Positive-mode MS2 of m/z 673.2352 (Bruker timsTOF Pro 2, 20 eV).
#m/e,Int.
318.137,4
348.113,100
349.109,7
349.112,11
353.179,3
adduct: [2M+Na]+
formula: C18H16FN3O2
